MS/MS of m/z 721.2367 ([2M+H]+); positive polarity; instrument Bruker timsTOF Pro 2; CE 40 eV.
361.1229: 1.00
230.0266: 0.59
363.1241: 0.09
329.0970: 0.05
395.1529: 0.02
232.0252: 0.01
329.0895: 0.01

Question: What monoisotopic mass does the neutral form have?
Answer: 360.1144
Question: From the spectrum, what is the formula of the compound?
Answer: C18H20N2O4S
